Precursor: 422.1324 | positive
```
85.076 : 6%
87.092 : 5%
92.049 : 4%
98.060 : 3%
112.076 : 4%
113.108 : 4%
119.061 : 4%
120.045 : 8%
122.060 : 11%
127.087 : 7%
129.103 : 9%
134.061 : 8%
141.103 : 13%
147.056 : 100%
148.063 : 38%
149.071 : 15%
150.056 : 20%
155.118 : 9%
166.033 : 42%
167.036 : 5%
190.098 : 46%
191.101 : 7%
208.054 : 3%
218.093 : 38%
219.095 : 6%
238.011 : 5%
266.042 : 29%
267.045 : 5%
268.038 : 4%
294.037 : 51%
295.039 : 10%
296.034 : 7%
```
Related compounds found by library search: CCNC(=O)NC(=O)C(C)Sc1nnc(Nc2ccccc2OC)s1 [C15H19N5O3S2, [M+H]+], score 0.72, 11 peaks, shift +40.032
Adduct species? [M+H]+
Deduce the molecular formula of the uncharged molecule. C18H23N5O3S2
Predicted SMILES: COc1ccccc1Nc1nnc(SC(C)C(=O)N2CCN(C(C)=O)CC2)s1
MS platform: Bruker timsTOF Pro 2
Energy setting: 40 eV
Collision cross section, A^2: 193.4
